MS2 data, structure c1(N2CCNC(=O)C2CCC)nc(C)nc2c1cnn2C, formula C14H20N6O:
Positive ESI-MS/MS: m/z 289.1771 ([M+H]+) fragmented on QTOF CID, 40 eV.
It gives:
Abundant: 164.094 176.095 177.102 190.110 289.178. Less abundant: 147.068 148.075 217.121.
Collision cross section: 170.9
